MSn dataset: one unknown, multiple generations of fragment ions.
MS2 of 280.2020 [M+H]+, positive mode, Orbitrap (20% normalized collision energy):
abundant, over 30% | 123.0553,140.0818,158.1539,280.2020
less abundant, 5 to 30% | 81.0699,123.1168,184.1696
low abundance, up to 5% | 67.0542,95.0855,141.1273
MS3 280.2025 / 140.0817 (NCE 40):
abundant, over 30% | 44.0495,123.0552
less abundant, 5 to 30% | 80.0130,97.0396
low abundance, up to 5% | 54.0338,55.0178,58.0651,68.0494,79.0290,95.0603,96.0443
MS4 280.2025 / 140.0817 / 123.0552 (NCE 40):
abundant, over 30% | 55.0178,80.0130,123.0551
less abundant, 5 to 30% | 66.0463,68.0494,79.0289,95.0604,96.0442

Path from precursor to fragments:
C15H26N3O2+, minus C9H16O gives C6H10N3O+, minus H3N gives C6H7N2O+
1. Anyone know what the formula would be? C15H25N3O2
2. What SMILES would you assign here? CC(NC(CCO)C1CCCCC1)c1ccc(=O)[nH]n1
3. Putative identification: 6-{1-[(1-cyclohexyl-3-hydroxypropyl)amino]ethyl}-2,3-dihydropyridazin-3-one
